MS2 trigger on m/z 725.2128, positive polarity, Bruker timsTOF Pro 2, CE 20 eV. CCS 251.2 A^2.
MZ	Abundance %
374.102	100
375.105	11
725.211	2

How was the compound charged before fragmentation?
[2M+Na]+
Determine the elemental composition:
C15H20F3NO3S
